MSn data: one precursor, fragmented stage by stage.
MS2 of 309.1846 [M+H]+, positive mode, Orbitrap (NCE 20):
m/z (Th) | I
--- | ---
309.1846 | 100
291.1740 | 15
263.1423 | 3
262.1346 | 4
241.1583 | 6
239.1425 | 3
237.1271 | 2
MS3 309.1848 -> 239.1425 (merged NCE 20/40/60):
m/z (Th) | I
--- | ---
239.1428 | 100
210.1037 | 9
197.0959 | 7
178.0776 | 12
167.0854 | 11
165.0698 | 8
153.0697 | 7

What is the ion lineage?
C21H25O2+ -(C4H6O)-> C17H19O+
Chemical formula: C21H24O2
Known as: Gestrinone
Deduced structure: C#CC1(O)CCC2C3CCC4=CC(=O)CCC4=C3C=CC21CC
